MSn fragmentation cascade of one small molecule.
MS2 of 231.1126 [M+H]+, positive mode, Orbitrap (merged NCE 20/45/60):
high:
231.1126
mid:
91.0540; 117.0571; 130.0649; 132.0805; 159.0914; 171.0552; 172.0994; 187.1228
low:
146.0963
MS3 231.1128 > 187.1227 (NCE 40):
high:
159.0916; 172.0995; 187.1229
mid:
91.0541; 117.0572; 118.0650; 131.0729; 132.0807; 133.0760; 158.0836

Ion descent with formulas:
C13H15N2O2+ -(CO2)-> C12H15N2+
formula: C13H14N2O2
smiles: CCc1c(C(=O)O)cnn1-c1ccccc1C
